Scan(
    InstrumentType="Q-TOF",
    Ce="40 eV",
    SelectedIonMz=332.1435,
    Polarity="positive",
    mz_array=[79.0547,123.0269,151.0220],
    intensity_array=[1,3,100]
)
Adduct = [M+H]+
Candidate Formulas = C17H21N3O2S (+2.3 ppm), C12H22ClN7S (+4.9 ppm), C12H21F4N3OS (+6.3 ppm); 55 CHNOPSFCl formulas within 10 ppm
Formula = C17H21N3O2S
Fragments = 151.0220 C8H7OS+
Smiles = CC(C)c1nc(C2CCCN2C(=O)c2cc3c(s2)CCC3)no1
